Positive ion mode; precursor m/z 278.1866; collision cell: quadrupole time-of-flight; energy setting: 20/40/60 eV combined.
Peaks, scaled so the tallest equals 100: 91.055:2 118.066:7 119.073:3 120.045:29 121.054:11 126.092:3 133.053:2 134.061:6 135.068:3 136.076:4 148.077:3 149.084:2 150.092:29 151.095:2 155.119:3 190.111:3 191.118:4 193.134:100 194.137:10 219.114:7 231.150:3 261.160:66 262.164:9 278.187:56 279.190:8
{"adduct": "[M+H]+", "formula": "C15H23N3O2", "name": "3-amino-1-[4-(2-methoxyphenyl)piperazin-1-yl]-2-methylpropan-1-one", "smiles": "COc1ccccc1N1CCN(C(=O)C(C)CN)CC1"}
